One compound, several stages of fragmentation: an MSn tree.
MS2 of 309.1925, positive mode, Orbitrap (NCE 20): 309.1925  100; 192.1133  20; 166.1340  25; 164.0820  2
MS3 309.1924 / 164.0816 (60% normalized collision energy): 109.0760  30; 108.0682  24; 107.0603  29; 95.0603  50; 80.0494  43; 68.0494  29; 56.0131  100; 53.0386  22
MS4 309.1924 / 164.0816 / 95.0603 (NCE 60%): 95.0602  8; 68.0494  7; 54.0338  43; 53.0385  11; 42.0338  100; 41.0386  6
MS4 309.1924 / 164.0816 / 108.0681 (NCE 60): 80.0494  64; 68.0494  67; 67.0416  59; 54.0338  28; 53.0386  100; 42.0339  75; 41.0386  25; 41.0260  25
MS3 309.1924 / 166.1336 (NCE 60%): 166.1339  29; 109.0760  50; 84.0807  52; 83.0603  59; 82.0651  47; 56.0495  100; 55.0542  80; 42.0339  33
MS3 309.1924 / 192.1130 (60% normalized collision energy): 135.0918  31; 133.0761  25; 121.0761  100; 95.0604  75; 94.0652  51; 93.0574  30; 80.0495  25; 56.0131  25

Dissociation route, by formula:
C15H25N4O3+, minus C7H15NO2 gives C8H10N3O+, minus C3H3NO gives C5H7N2+
C15H25N4O3+, minus C7H15NO2 gives C8H10N3O+, minus C2H2NO gives C6H8N2+
C15H25N4O3+, minus C6H9NO3 gives C9H16N3+
C15H25N4O3+, minus C5H11NO2 gives C10H14N3O+
Adduct: [M+H]+. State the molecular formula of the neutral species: C15H24N4O3. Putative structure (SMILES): Cn1cncc1C1CCN(C(=O)NCC2COCCO2)CC1.
